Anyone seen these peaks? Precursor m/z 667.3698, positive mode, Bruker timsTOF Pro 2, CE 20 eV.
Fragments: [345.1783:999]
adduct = [2M+Na]+
formula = C17H26N2O4
